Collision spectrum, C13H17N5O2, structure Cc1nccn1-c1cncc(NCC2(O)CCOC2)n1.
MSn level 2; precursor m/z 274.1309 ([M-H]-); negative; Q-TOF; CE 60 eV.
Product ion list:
- strong (over 30%): 81.046
- medium (5 to 30%): 106.041, 174.078
- weak (up to 5%): 92.026
Ion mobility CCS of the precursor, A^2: 166.6
